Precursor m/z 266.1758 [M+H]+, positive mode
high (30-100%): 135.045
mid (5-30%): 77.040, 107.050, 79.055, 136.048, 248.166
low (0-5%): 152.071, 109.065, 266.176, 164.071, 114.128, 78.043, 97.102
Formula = C15H23NO3
Precursor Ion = C15H24NO3+
Neutral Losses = H2O (water) to 248.166
Smiles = CCC(CC)C(O)CNC(=O)c1ccc(C)c(O)c1
Instrument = Bruker timsTOF Pro 2
Collision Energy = 20/40/60 eV combined
Ccs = 167.0
